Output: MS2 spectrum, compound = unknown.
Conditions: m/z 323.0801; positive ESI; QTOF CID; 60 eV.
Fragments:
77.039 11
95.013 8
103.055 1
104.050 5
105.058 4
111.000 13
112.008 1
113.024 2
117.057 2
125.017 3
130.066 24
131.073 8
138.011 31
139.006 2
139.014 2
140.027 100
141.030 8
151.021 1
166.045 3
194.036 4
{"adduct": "[M+H]+", "formula": "C15H15ClN2O4", "rdbe": "9", "groups": "carboxylic acid; amide; lactam; benzene ring; aryl chloride", "smiles": "N(C(=O)C1(C(=O)O)CC1)C1CCN(c2ccccc2Cl)C1=O"}
